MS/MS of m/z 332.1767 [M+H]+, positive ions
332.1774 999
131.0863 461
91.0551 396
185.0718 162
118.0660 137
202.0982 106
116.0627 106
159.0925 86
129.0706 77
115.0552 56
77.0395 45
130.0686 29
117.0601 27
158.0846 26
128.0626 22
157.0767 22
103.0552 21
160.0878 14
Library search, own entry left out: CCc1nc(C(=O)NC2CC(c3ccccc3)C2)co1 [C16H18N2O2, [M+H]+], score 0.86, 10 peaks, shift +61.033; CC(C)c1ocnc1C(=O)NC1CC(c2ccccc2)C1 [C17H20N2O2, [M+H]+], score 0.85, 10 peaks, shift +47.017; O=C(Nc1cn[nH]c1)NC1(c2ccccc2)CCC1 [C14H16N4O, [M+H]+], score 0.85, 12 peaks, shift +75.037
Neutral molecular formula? C21H21N3O
Write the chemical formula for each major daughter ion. 185.0718 C11H9N2O+, 131.0863 C10H11+, 91.0551 C7H7+
Functional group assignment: amide; benzene ring; pyrazole
Structure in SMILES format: Cc1c(C(=O)NC(c2ccccc2)C2CC2)cnn1-c1ccccc1
MS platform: Bruker timsTOF Pro 2
Energy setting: stepped 20/40/60 eV
CCS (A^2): 189.9
